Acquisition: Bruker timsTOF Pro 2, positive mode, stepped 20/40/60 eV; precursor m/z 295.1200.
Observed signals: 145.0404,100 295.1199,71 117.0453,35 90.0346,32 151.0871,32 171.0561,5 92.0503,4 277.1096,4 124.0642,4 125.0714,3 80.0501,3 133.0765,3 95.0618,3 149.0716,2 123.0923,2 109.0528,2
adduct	[M+H]+
formula	C16H14N4O2
groups	amide, benzene ring, pyridine, pyrazole
smiles	Cc1ccc2c(n1)OCCN2C(=O)c1cccc2cn[nH]c12
